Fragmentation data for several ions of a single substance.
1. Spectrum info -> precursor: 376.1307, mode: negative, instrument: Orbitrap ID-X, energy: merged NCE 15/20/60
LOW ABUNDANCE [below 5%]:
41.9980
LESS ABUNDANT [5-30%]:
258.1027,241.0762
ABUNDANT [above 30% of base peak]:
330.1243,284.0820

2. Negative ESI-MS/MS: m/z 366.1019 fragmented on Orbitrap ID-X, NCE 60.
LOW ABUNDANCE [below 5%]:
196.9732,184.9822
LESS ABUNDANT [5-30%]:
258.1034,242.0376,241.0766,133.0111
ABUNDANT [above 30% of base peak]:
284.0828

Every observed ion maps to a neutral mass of 331.1325 from 376.1307 as [M+HCOO]-; 331.1325 from 366.1019 as [M+Cl]-.
What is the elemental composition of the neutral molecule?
C20H17N3O2
Interpreted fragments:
from the [M+Cl]- precursor, 284.0828 C18H10N3O-, 258.1034 C17H12N3-, 241.0766 C17H9N2-
Which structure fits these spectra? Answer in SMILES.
CCOC(=O)Nc1cccc(-c2nccc3c2[nH]c2ccccc23)c1
